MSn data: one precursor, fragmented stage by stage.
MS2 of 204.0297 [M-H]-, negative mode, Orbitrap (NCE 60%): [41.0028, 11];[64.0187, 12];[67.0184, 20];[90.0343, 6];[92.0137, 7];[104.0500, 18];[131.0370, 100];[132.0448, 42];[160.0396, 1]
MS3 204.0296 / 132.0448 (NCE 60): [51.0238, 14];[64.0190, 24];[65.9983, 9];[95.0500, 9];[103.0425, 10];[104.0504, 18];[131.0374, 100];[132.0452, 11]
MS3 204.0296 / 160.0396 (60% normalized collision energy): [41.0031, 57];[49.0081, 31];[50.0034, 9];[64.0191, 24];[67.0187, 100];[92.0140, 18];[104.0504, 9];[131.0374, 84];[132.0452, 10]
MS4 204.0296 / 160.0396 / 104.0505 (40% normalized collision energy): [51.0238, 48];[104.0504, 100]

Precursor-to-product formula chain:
C10H6NO4-, minus C2O3 gives C8H6NO-
C10H6NO4-, minus CO2 gives C9H6NO2-, minus C2O2 gives C7H6N-
Which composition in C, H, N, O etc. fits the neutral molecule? C10H7NO4
Tentative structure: O=C(O)c1ccc(-c2ccco2)[nH]c1=O
